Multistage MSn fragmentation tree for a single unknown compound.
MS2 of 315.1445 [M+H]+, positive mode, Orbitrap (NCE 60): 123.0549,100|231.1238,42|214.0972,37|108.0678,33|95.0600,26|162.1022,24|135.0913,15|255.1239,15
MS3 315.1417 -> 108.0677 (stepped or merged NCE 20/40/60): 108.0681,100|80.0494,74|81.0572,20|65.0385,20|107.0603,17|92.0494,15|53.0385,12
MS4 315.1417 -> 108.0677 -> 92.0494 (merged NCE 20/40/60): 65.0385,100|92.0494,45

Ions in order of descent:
C16H19N4O3+ -(C10H11N2O3)-> C6H8N2+ -(H2N)-> C6H6N+
1. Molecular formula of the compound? C16H18N4O3
2. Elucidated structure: c1(N)cc(Oc2ccc(NC(C)=O)c(N)c2)ccc1NC(C)=O
